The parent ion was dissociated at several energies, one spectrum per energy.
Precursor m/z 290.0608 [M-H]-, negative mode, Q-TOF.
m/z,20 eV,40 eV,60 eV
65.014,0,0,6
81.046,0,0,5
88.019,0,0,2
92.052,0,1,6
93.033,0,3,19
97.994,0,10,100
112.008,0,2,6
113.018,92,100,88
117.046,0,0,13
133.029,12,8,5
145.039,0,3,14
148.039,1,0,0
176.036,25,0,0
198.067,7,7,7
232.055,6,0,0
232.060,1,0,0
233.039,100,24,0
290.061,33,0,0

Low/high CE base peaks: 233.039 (C11H9N2O2S-) / 97.994 (C3H2N2S-).
What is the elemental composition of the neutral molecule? C13H13N3O3S. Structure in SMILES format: Cc1csc(NC(=O)c2ccccc2OCC(N)=O)n1.
